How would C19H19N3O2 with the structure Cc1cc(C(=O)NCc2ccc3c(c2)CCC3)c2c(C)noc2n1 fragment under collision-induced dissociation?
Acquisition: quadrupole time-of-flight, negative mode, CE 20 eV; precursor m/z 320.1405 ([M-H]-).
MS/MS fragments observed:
106.030 49
120.046 9
144.082 7
147.057 67
172.076 3
293.130 22
320.141 100
Collision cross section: 185.0
